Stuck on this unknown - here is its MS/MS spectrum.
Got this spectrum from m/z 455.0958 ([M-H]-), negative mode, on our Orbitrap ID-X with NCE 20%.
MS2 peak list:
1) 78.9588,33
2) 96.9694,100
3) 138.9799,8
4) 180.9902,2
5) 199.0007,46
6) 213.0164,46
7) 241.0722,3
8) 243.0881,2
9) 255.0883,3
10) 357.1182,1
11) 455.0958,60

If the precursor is [M-H]-, then M = 455.0958 + 1.0073 = 456.1031 Da.
Formula: C17H21N4O9P, -3.4 ppm, RDBE 10 (one of 181 candidates at 5 ppm).
Candidate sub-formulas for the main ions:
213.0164 C5H10O7P-, loss of C12H10N4O2
199.0007 C4H8O7P-, loss of C13H12N4O2
138.9799 C2H4O5P-, loss of C15H16N4O4
96.9694 H2O4P-, loss of C17H18N4O5; dihydrogen phosphate
78.9588 O3P-, loss of C17H20N4O6; metaphosphate
So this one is flavin mononucleotide, C17H21N4O9P, with SMILES Cc1cc2nc3c(=O)[nH]c(=O)nc-3n(CC(O)C(O)C(O)COP(=O)(O)O)c2cc1C.
Classification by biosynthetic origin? Alkaloids / Pseudoalkaloids / pteridine alkaloids
